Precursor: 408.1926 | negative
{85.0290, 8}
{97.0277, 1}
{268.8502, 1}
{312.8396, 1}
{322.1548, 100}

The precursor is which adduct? [M-H]-. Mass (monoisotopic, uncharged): 409.2002. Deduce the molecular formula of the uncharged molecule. C23H27N3O4. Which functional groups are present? carboxylic acid, benzene ring. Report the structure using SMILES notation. C(CCc1ccc(OC(C)(C)C(=O)O)cc1)c1nn(Cc2ccc(C)cc2)c(=O)[nH]1. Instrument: Orbitrap ID-X. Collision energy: NCE 30.
